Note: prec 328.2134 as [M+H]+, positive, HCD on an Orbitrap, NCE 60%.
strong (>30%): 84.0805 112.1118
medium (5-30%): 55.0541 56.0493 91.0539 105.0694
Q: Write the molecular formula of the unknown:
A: C18H25N5O
Q: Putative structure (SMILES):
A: CCN1CCCC(NC(=O)c2cn(CCc3ccccc3)nn2)C1
